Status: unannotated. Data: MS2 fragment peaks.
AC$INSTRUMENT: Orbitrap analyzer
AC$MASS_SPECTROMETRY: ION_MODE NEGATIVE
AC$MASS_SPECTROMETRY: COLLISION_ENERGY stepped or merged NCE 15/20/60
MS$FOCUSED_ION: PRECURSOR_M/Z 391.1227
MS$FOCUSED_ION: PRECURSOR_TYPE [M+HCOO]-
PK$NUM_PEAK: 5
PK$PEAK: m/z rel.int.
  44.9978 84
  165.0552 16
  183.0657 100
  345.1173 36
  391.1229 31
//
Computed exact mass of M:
346.1264
Precursor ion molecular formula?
C16H23O11-
Determine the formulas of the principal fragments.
345.1173 C15H21O9-, 183.0657 C9H11O4-, 165.0552 C9H9O3-, 44.9978 CHO2-
m/z 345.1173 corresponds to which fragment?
C15H21O9-
What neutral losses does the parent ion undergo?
CH2O2 (formic acid from the adduct) to 345.1173
Chemical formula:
C15H22O9
Rings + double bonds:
5
Superclass/class:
Prenol lipids / Terpene glycosides
Predicted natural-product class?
Terpenoids > Monoterpenoids > Iridoids monoterpenoids
Functional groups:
alcohol, glycoside
Structure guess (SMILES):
OCC1=CC(O)C2C=COC(OC3OC(CO)C(O)C(O)C3O)C12
What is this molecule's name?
Aucubin
